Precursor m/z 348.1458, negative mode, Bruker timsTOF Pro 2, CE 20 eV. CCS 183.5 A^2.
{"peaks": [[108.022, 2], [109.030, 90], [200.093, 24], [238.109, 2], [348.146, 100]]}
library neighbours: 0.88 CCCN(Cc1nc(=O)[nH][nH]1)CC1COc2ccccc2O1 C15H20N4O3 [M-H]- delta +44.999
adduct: [M-H]-
candidate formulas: C14H20ClN9 (+0.2 ppm), C18H23NO6 (+1.5 ppm), C13H23F4NO5 (+5.3 ppm), C15H27NO6S (-8.1 ppm), C10H26Cl2FN7O (-8.4 ppm); 54 CHNOPSFCl formulas within 10 ppm
formula: C18H23NO6
rdbe: 8
groups: carboxylic acid, amide, benzene ring
smiles: C(CC)N(CC1COc2ccccc2O1)C(=O)C1CCC(C(=O)O)O1
